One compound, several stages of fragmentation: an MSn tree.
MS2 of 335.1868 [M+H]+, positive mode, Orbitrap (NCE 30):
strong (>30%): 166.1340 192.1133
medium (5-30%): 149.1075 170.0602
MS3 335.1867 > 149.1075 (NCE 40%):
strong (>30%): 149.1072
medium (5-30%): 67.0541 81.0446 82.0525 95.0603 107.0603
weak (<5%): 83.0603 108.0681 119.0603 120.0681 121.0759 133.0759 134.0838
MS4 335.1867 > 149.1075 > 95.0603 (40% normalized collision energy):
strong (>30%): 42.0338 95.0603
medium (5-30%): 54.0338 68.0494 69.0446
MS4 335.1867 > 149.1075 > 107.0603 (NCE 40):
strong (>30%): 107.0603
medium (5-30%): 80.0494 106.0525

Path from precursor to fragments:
C20H23N4O+ -(C11H10N2O)-> C9H13N2+ -(C4H6)-> C5H7N2+
C20H23N4O+ -(C11H10N2O)-> C9H13N2+ -(C3H6)-> C6H7N2+
Question: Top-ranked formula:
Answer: C20H22N4O
Question: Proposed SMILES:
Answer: c1(C(=O)N2CCC(Cc3ncc[nH]3)CC2)ccc(-c2ccccc2)[nH]1
